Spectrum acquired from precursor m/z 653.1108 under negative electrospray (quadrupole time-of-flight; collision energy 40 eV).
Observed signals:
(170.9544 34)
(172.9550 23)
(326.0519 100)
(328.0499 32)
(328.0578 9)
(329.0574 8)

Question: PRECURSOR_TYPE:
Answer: [2M-H]-
Question: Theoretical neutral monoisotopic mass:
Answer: 327.0582
Question: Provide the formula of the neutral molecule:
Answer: C13H18BrN3O2
Question: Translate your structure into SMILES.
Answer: CC1(C)CC(NC(=O)Nc2ccncc2Br)CCO1
